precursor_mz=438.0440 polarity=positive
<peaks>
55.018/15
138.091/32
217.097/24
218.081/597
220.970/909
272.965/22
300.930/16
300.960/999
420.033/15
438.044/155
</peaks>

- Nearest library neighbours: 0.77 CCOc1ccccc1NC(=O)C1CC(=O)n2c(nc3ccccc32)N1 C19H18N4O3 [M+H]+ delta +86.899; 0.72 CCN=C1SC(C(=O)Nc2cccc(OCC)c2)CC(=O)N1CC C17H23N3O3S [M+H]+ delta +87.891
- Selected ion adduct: [M+H]+
- Enter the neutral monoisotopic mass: 437.0368
- Formula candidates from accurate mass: C19H17Cl2N3O3S (-0.1 ppm), C12H22Cl2F4NO3PS (-0.9 ppm), C14H7F3N9O3P (+1.3 ppm), C21H7F4N5S (+2.0 ppm); 160 CHNOPSFCl formulas within 5 ppm
- Provide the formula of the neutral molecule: C19H17Cl2N3O3S
- Precursor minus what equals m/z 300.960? C8H11NO
- What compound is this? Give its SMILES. CCOc1ccc(NC(=O)C2CC(=O)N=C(Nc3ccc(Cl)c(Cl)c3)S2)cc1
- Instrument: Orbitrap ID-X
- CE: NCE 20
